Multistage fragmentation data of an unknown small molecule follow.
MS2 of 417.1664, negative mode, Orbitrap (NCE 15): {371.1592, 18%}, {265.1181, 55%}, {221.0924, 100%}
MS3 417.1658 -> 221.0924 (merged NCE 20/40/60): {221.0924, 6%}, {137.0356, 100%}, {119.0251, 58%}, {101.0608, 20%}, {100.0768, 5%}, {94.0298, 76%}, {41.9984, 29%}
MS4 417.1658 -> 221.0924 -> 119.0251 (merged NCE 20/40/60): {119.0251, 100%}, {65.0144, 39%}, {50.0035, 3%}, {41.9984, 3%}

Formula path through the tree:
C21H25N2O7- -(C10H12O4)-> C11H13N2O3-
Which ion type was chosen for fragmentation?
[M+HCOO]-
Which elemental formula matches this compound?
C20H24N2O5
Best-matching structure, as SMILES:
CC(C)CC(=O)NCCn1cc(C(=O)O)c(=O)cc1C(O)c1ccccc1
